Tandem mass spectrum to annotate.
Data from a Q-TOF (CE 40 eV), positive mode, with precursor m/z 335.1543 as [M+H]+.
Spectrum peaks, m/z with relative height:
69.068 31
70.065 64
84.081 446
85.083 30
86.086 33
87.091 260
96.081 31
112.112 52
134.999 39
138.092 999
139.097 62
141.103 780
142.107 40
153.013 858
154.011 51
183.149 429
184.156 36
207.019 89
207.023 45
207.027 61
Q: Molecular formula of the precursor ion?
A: C16H23N4O2S+
Q: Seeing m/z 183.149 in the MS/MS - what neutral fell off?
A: C6H4N2OS
Q: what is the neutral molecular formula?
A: C16H22N4O2S
Q: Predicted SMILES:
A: CC1CN(C(=O)CCn2cnc3sccc3c2=O)CC1N(C)C
